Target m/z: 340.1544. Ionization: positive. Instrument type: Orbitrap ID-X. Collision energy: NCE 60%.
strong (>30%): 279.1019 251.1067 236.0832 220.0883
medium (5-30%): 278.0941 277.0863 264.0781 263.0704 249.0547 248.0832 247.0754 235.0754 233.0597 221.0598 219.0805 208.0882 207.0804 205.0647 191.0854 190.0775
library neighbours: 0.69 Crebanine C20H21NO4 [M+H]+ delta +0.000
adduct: [M+H]+
formula: C20H21NO4
fragments: 279.1019 C18H15O3+, 251.1067 C17H15O2+, 236.0832 C16H12O2+
smiles: c12c3cc4c(c1-c1cc(OC)c(OC)cc1CC2N(C)CC3)OCO4
name: L-dicentrine
reported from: Stephania pierrei, Stephania abyssinica, Ocotea leucoxylon, Lindera megaphylla and others
